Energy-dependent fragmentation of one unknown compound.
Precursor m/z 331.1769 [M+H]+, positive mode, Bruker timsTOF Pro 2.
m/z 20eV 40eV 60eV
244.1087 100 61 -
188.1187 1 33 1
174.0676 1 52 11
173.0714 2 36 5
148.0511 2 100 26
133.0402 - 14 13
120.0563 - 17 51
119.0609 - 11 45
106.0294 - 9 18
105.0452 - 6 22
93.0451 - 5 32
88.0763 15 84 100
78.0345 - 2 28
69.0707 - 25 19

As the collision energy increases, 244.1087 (C13H14N3O2+) gives way to 88.0763 (C4H10NO+) as the dominant ion.
Q: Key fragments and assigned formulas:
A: 244.1087 C13H14N3O2+, 188.1187 C11H14N3+, 174.0676 C9H8N3O+, 173.0714 C10H9N2O+, 148.0511 C7H6N3O+, 133.0402 C7H5N2O+, 120.0563 C6H6N3+, 119.0609 C7H7N2+
Q: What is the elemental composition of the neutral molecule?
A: C17H22N4O3
Q: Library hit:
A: 3-[5-(1-cyclopropylethyl)-1,2,4-oxadiazol-3-yl]-5-[(morpholin-4-yl)methyl]-1,2-dihydropyridin-2-one
Q: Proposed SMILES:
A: CC(c1nc(-c2cc(CN3CCOCC3)c[nH]c2=O)no1)C1CC1
